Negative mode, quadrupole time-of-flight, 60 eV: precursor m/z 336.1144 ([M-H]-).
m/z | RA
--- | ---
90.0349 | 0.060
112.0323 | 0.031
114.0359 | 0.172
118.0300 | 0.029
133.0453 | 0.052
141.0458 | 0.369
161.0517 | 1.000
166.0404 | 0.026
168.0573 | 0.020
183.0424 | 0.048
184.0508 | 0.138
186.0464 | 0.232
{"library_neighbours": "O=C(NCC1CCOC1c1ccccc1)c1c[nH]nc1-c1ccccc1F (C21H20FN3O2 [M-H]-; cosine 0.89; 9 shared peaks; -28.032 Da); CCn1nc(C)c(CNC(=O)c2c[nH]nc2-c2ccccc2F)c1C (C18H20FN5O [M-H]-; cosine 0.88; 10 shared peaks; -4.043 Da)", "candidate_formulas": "C19H16FN3O2 (-2.9 ppm), C10H23F3N3O2PS (+4.8 ppm), C9H23ClF2N5O2P (-8.7 ppm), C13H18F3N3O4 (-9.7 ppm); 62 CHNOPSFCl formulas within 10 ppm", "formula": "C19H16FN3O2", "fragments": "186.0464 C10H5FN3-; 184.0508 C10H6N3O-; 161.0517 C9H6FN2-; 141.0458 C9H5N2-", "smiles": "O=C(NC1c2ccccc2CC1O)c1c[nH]nc1-c1ccccc1F"}
